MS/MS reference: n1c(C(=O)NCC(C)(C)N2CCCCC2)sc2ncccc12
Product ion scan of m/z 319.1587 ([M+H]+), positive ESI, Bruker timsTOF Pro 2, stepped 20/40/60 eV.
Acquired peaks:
mz,intensity,formula
319.159,100,C16H23N4OS+
234.070,64,C11H12N3OS+
216.059,24,C11H10N3S+
162.997,25,C7H3N2OS+
137.018,10,C6H5N2S+
135.002,38,C6H3N2S+
86.097,24,C5H12N+
